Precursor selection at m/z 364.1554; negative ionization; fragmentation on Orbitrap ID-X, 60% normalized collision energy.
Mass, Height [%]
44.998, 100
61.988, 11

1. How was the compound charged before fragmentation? [M+HCOO]-
2. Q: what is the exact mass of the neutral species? 319.1572
3. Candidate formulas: C21H21NO2 (-0.1 ppm), C13H23ClFN5O (-1.0 ppm), C14H18FN7O (+4.7 ppm); 16 CHNOPSFCl formulas within 5 ppm
4. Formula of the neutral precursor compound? C21H21NO2
5. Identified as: 3-[(2-naphthyloxy)methyl]-N-propylbenzamide
6. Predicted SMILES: CCCNC(=O)c1cccc(COc2ccc3ccccc3c2)c1
